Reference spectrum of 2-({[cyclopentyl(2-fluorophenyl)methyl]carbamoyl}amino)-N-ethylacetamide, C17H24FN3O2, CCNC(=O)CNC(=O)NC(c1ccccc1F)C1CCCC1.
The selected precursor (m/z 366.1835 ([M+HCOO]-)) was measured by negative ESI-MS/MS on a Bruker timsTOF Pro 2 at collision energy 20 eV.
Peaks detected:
101.0719 57
257.1669 3
300.1723 44
320.1785 100
Collision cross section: 187.9
